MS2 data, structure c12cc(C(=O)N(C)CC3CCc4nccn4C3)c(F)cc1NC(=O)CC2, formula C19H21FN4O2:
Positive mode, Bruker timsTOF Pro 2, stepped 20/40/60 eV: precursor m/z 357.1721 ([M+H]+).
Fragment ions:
81.0451 2 / 119.0612 3 / 120.0686 3 / 121.0763 3 / 135.0487 2 / 135.0924 22 / 136.0563 10 / 150.0360 6 / 164.0515 12 / 166.1346 5 / 192.0461 99 / 357.1728 100
CCS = 188.6
